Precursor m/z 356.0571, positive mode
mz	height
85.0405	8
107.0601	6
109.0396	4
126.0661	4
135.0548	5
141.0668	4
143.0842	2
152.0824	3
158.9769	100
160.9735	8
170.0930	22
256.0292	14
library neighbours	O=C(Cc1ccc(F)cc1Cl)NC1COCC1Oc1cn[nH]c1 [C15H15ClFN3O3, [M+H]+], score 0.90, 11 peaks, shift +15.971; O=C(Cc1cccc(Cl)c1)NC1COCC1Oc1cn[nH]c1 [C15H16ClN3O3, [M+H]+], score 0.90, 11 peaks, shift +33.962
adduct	[M+H]+
formula	C15H15Cl2N3O3
fragments	256.0292 C12H12Cl2NO+; 170.0930 C7H12N3O2+; 158.9769 C7H5Cl2+; 107.0601 C6H7N2+; 85.0405 C3H5N2O+
smiles	O=C(Cc1cccc(Cl)c1Cl)NC1COCC1Oc1cn[nH]c1
instrument	Bruker timsTOF Pro 2
collision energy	40 eV
ccs	171.3
